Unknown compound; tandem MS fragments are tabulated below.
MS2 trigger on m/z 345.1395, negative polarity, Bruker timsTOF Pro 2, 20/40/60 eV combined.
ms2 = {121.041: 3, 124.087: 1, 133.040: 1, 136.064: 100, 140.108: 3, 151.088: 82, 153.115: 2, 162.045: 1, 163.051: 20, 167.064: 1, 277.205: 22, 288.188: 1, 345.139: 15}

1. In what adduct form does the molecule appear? [M-H]-
2. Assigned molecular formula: C17H22N4O2S
3. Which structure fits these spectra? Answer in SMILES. CCc1nc(OC)ccc1NC(=O)N1CCC(c2nc(C)cs2)C1
